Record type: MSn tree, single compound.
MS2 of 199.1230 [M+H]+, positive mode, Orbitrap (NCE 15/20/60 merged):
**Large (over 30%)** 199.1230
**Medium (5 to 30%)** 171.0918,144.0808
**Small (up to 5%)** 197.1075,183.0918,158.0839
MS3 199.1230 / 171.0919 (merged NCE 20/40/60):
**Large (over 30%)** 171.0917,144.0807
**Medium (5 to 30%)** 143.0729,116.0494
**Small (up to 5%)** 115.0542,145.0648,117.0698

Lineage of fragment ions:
C13H15N2+, minus C2H4 gives C11H11N2+
Question: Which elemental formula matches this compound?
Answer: C13H14N2
Question: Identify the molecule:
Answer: Tacrine
Question: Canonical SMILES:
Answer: Nc1c2c(nc3ccccc13)CCCC2
